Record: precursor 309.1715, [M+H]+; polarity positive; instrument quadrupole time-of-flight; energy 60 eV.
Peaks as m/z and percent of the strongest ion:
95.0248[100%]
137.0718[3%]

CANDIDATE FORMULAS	C10H22ClFN8 (+0.7 ppm), C18H20N4O (+1.7 ppm), C15H21FN4O2 (-2.0 ppm), C17H25ClN2O (-4.3 ppm), C14H28O5S (-4.9 ppm); 24 CHNOPSFCl formulas within 10 ppm
FORMULA	C18H20N4O
PRECURSOR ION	C18H21N4O+
FRAGMENTS	95.0248 C4H3N2O+
RDBE	11
SMILES	CC(C)n1ccc(C(=O)N2CC(C#N)C(c3ccccc3)C2)n1
